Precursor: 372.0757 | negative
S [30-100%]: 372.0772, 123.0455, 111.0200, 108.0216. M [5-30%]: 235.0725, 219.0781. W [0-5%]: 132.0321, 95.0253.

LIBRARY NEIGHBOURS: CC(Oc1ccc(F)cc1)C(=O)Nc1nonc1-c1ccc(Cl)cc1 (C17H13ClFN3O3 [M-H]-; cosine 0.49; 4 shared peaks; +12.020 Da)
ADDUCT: [M-H]-
CANDIDATE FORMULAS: C18H16ClN3O4 (+0.1 ppm), C9H15ClF3N9S (+4.8 ppm), C16H13ClFN7O (-6.5 ppm), C11H15N7O6S (+6.8 ppm); 137 CHNOPSFCl formulas within 10 ppm
FORMULA: C18H16ClN3O4
GROUPS: amide; methoxy; benzene ring; aryl chloride
SMILES: COc1ccccc1OC(C)C(=O)Nc1nonc1-c1ccc(Cl)cc1
INSTRUMENT: Bruker timsTOF Pro 2
COLLISION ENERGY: 20/40/60 eV combined
CCS: 180.9
